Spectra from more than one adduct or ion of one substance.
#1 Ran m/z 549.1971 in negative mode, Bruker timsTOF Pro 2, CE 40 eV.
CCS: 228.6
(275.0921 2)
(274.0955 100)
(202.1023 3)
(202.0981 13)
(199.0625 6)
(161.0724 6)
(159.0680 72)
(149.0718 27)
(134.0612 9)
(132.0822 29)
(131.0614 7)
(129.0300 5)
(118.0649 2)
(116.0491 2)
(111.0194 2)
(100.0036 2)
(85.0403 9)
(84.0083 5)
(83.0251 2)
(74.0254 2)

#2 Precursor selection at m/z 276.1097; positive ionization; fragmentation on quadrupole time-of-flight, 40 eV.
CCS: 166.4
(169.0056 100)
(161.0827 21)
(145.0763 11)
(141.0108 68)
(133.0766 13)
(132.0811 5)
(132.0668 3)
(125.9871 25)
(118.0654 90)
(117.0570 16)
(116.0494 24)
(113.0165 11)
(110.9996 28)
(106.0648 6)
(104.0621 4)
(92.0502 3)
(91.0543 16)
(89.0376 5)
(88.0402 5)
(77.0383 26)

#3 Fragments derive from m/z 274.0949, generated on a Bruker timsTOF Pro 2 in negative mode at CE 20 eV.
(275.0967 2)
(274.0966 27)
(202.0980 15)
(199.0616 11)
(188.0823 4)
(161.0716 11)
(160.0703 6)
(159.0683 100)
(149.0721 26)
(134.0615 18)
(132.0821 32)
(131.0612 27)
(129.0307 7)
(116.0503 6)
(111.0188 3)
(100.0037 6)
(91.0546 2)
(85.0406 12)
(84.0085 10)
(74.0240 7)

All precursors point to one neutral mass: 275.1022 from 549.1971 as [2M-H]-, 275.1024 from 276.1097 as [M+H]+, 275.1022 from 274.0949 as [M-H]-.
FORMULA: C12H13N5O3
FRAGMENTS: from the [M-H]- precursor, 199.0616 C10H7N4O-; 159.0683 C8H7N4-; 100.0037 C3H2NO3-; 84.0085 C3H2NO2-; 74.0240 C2H4NO2-
SMILES: Cc1ccccc1-c1nnn(CC(=O)NCC(=O)O)n1
